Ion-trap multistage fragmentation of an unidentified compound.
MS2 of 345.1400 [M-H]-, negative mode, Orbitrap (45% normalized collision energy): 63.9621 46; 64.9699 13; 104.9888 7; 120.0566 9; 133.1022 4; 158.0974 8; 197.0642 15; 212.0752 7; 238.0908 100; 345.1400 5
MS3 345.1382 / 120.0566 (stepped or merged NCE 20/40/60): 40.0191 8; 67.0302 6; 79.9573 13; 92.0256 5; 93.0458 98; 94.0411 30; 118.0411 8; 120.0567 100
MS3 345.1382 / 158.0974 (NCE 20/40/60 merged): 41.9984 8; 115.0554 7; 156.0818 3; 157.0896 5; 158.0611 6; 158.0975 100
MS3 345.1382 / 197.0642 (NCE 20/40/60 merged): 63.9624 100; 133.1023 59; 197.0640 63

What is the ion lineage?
C17H21N4O2S-, minus C11H15NO2S gives C6H6N3-
C17H21N4O2S-, minus C7H8N4 gives C10H13O2S-
Formula:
C17H22N4O2S
What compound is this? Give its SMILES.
Cc1cc(C)c(C)c(S(=O)(=O)NC2CN(c3cnccn3)C2)c1C
